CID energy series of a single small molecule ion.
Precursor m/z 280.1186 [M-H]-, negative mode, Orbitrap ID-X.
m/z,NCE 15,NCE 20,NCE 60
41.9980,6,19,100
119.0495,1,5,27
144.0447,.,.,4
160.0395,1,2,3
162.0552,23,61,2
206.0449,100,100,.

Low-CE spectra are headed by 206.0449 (C10H8NO4-); high-CE spectra are headed by 41.9980 (CNO-).
{"fragments": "206.0449 C10H8NO4-; 162.0552 C9H8NO2-; 119.0495 C8H7O-; 41.9980 CNO-", "formula": "C14H19NO5", "smiles": "CC(C)(C)OC(=O)NC(CC(=O)O)c1cccc(O)c1"}
